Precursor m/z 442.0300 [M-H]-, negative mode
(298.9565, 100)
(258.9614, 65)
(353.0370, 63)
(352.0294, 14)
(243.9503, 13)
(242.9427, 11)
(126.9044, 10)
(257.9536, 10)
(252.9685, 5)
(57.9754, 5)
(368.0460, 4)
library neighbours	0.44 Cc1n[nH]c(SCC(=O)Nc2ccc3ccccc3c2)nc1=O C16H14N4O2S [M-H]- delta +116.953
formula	C20H15Cl2N5OS
rdbe	15
smiles	Nn1c(SCC(=O)Nc2ccc3ccccc3c2)nnc1-c1ccc(Cl)c(Cl)c1
instrument	Orbitrap ID-X
collision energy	NCE 30%
